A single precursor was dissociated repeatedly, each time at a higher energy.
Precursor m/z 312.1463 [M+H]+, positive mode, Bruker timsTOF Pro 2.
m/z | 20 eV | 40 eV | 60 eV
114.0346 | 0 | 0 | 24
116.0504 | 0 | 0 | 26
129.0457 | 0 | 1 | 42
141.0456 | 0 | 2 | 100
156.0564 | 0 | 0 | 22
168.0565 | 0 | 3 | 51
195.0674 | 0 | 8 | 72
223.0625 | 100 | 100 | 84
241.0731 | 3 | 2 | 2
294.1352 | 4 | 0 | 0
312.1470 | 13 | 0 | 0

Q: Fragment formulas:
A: 223.0625 C12H7N4O+; 195.0674 C11H7N4+
Q: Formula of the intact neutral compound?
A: C16H17N5O2
Q: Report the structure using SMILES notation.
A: CC(CCO)NC(=O)c1cnn2c(-c3cccnc3)ccnc12
Q: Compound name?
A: N-(4-hydroxybutan-2-yl)-7-(pyridin-3-yl)pyrazolo[1,5-a]pyrimidine-3-carboxamide
